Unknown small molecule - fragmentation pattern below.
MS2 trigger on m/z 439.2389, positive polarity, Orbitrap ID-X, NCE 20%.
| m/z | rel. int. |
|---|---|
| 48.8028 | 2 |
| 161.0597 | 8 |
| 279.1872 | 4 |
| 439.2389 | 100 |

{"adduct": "[M+H]+", "neutral_mass": "438.2319", "fragments": "279.1872 C16H24FN2O+, 161.0597 C10H9O2+", "formula": "C26H31FN2O3", "groups": "amide, ketone, tertiary amine, benzene ring, piperidine, aryl fluoride", "smiles": "O=C(CCC(=O)N1CCC(N2CCC(Oc3ccccc3F)CC2)CC1)c1ccccc1"}
